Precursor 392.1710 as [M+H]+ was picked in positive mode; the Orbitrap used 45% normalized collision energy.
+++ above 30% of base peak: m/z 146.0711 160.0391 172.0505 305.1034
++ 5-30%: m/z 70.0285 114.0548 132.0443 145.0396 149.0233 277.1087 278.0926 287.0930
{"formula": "C21H21N5O3", "groups": "amide, benzene ring, morpholine", "smiles": "C1CN(C(=O)c2cccc(NC(=O)c3ccc(-n4cnnc4)cc3)c2C)CCO1"}
